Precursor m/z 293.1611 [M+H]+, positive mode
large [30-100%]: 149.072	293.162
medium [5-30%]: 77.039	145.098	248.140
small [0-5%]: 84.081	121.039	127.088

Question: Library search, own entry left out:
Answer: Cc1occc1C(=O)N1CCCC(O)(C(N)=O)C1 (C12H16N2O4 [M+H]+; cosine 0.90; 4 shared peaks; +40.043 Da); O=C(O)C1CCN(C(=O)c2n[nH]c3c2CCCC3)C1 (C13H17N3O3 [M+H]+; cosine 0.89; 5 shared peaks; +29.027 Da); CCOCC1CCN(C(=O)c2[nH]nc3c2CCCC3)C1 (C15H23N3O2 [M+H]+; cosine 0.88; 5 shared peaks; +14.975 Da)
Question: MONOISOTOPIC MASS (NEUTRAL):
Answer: 292.1535
Question: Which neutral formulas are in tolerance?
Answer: C14H20N4O3 (+1.0 ppm), C12H22F2N4S (+1.7 ppm), C9H21ClN8O (+3.9 ppm), C8H21N8O2P (+4.5 ppm), C14H23ClF2N2 (+7.0 ppm); 14 CHNOPSFCl formulas within 10 ppm
Question: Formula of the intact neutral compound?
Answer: C14H20N4O3
Question: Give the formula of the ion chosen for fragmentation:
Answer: C14H21N4O3+
Question: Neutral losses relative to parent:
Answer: CH3NO (formamide (or NH3 + CO)) to 248.140
Question: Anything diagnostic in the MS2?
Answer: 84.081 = tetrahydropyridinium (piperidine type)
Question: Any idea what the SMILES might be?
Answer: NC(=O)C1(O)CCCN(C(=O)c2[nH]nc3c2CCCC3)C1
Question: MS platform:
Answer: Bruker timsTOF Pro 2
Question: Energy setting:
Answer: 20/40/60 eV combined
Question: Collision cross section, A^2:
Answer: 166.2
